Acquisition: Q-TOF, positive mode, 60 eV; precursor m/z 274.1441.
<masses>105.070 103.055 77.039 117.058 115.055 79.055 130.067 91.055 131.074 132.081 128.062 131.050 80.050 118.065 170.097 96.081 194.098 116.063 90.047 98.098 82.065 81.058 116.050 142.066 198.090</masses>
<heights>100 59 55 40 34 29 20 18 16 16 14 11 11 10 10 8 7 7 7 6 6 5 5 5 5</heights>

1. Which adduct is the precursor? [M+H]+
2. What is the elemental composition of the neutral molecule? C16H19NO3
3. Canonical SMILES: CC1CN(C(=O)C2Cc3ccccc32)CC1(C)C(=O)O
4. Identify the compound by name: rac-(3R,4R)-1-{bicyclo[4.2.0]octa-1,3,5-triene-7-carbonyl}-3,4-dimethylpyrrolidine-3-carboxylic acid
